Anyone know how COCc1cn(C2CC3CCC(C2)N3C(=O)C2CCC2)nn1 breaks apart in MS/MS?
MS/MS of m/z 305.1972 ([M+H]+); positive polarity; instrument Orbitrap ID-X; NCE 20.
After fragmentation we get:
**small peaks** 217.1714
**mid-size peaks** 136.0762 163.1237 192.1393 245.1665 277.1931 305.1991
**big peaks** 110.0967
